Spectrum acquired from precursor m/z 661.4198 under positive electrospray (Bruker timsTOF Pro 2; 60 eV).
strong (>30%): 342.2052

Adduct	[2M+Na]+
Formula	C19H29NO3
Precursor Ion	C38H58N2NaO6+
